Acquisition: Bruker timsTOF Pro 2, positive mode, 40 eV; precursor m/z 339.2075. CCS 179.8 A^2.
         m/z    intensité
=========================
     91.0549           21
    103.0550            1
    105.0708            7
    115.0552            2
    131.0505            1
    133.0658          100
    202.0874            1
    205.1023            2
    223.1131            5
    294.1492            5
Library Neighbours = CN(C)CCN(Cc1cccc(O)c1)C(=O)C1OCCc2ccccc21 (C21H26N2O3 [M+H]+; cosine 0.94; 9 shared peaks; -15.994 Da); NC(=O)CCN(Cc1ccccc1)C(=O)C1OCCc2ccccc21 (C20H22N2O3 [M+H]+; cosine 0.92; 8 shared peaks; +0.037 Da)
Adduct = [M+H]+
Formula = C21H26N2O2
Fragments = 294.1492 C19H20NO2+; 133.0658 C9H9O+; 105.0708 C8H9+; 91.0549 C7H7+
Neutral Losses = C2H7N (dimethylamine or ethylamine) to 294.1492
Diagnostic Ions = 91.0549 = benzyl/tropylium
Smiles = CN(C)CCN(Cc1ccccc1)C(=O)C1OCCc2ccccc21
